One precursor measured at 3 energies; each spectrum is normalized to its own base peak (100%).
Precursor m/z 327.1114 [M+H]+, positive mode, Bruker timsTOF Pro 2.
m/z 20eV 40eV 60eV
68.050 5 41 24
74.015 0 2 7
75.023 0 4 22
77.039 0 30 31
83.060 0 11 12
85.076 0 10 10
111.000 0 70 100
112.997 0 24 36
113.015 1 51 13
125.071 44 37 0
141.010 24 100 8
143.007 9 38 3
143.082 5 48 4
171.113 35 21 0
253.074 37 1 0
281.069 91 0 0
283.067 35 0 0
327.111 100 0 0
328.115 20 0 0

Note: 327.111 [C15H20ClN2O4+] is the top peak at low CE, replaced by 111.000 [C6H4Cl+] once the energy is high.
Fragmentation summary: 281.069 C13H14ClN2O3+; 253.074 C12H14ClN2O2+; 171.113 C8H15N2O2+; 143.082 C6H11N2O2+; 141.010 C7H6ClO+; 125.071 C6H9N2O+; 113.015 C6H6Cl+; 111.000 C6H4Cl+. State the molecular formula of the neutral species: C15H19ClN2O4. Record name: ethyl 4-[2-(4-chlorophenoxy)acetyl]piperazine-1-carboxylate. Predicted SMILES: CCOC(=O)N1CCN(C(=O)COc2ccc(Cl)cc2)CC1.
